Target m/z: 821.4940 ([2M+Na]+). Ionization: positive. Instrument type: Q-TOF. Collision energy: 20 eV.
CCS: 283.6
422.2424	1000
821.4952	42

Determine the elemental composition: C23H33N3O3.
